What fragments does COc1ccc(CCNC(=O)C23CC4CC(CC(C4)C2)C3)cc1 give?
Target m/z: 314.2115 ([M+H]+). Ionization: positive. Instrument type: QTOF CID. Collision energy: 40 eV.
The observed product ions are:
135.1176	999	C10H15+
135.0810	625	C9H11O+
120.0572	36	C8H8O+
107.0856	56	C8H11+
105.0703	160	C8H9+
103.0544	38	C8H7+
93.0701	60	C7H9+
79.0544	68	C6H7+
77.0388	30	C6H5+
Ion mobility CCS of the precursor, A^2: 176.3
